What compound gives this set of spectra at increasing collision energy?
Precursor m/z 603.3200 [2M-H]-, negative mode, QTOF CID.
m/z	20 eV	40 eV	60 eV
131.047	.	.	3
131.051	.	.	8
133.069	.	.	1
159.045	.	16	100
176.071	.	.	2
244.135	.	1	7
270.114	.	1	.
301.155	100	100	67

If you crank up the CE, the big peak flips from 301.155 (C17H21N2O3-) to 159.045 (C10H7O2-).
Formula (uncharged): C17H22N2O3. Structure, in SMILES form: CNC(=O)C1CCN(C(=O)C2CCc3cccc(O)c32)CC1. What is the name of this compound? 1-(7-hydroxy-2,3-dihydro-1H-indene-1-carbonyl)-N-methylpiperidine-4-carboxamide.
